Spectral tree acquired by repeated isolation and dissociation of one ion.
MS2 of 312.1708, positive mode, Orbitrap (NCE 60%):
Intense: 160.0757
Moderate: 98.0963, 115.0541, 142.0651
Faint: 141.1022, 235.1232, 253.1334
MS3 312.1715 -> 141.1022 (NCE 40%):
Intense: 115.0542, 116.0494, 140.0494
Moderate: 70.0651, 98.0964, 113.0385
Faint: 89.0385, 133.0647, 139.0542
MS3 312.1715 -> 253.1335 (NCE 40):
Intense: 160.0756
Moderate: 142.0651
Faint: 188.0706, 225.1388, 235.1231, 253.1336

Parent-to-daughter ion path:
C18H22N3O2+ -(C11H9NO)-> C7H13N2O+
C18H22N3O2+ -(C2H5NO)-> C16H17N2O+
Q: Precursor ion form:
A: [M+H]+
Q: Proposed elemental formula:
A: C18H21N3O2
Q: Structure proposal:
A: CNC(=O)C1(NC(=O)c2cc(C)c3ccccc3n2)CCCC1
